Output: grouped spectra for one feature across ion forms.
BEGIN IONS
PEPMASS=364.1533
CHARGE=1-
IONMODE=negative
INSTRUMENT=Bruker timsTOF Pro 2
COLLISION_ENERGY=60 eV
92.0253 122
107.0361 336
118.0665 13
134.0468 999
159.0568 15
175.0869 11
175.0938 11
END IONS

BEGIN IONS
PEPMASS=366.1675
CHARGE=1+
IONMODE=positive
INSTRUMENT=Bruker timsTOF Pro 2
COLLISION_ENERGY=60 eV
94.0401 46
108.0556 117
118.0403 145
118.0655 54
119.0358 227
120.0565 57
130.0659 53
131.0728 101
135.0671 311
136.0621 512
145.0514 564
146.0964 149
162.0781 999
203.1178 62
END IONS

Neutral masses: 365.1606 from 364.1533 as [M-H]-; 365.1602 from 366.1675 as [M+H]+.
- Composition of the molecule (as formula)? C18H19N7O2
- Formula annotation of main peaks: from the [M+H]+ precursor, 162.0781 C7H8N5+; 146.0964 C10H12N+; 145.0514 C7H5N4+; 136.0621 C5H6N5+; 119.0358 C5H3N4+
- Record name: 2-(6-amino-9H-purin-9-yl)-N-(2-methyl-1-oxo-1,2,3,4-tetrahydroisoquinolin-6-yl)propanamide
- Inferred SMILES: C1(=O)c2ccc(NC(=O)C(C)n3cnc4c(N)ncnc43)cc2CCN1C
